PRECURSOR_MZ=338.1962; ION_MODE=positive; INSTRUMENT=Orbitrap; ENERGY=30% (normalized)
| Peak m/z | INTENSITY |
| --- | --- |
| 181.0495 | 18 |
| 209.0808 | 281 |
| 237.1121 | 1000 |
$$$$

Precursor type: [M+H]+
Formulas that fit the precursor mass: C18H27NO5 (0.0 ppm), C14H23F4N5 (-0.1 ppm), C19H23N5O (-4.0 ppm), C11H24FN7O4 (+4.6 ppm), C11H25ClFN9 (-4.8 ppm); 13 CHNOPSFCl formulas within 5 ppm
What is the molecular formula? C18H27NO5
Determine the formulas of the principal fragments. 237.1121 C13H17O4+, 209.0808 C11H13O4+
Annotated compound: 3,4,5-triethoxy-N-(tetrahydro-2-furanylmethyl)benzamide
Q: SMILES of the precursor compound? CCOc1cc(C(=O)NCC2CCCO2)cc(OCC)c1OCC
